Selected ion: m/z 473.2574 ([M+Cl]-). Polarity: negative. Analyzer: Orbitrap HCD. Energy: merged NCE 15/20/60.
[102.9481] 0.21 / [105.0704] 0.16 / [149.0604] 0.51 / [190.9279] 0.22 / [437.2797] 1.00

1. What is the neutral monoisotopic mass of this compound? 438.2882
2. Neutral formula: C27H38N2O3
3. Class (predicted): Benzoic acids and derivatives
4. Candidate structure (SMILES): CCCC(N(NC(=O)c1cccc(OC)c1CC)C(=O)c1cc(C)cc(C)c1)C(C)(C)C
5. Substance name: Veledimex
